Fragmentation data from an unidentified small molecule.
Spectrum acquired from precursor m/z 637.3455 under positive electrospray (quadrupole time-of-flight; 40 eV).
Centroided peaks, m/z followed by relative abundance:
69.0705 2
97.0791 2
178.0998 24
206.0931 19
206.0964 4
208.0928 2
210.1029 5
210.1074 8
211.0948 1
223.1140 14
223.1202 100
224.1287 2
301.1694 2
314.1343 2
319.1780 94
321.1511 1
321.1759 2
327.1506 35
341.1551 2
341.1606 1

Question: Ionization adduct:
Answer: [2M+H]+
Question: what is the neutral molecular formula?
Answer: C16H22N4O3
Question: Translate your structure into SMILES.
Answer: CCn1cc(C#N)c(=O)n(CCCNC(=O)C2CCCC2)c1=O
